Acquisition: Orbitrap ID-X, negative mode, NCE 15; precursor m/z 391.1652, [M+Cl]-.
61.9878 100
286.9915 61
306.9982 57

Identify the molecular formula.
C18H24N6O2
Which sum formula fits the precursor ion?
C18H24ClN6O2-
List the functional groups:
amide; secondary amine; benzene ring; piperidine
SMILES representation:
NC(=O)CCN(Cc1ccccc1)C(=O)c1cn(C2CCNCC2)nn1
Assigned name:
3-{N-benzyl-1-[1-(piperidin-4-yl)-1H-1,2,3-triazol-4-yl]formamido}propanamide
